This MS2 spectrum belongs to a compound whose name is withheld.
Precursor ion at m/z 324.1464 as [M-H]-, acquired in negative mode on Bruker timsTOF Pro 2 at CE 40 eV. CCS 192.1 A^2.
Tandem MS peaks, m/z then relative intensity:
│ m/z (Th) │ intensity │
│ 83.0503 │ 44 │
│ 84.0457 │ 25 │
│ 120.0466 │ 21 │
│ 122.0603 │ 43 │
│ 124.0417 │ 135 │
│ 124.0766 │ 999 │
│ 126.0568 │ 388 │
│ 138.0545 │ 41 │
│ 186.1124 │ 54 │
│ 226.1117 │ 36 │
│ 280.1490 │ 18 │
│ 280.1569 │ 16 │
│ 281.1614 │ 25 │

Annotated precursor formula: C16H22NO6-
Going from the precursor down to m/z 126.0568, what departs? C10H14O4
Which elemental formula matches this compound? C16H23NO6
Canonical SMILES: Cc1oc(CN(C)C(=O)C(C)OCC2CCCO2)cc1C(=O)O
